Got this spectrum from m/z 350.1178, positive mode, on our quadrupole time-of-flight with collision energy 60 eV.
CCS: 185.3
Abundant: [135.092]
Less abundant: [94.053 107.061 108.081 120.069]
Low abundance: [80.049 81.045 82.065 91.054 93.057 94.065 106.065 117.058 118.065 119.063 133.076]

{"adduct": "[M+H]+", "formula": "C16H19N3O4S", "smiles": "O=S(=O)(NCc1cn2c(n1)CCCC2)c1ccc2c(c1)OCCO2"}
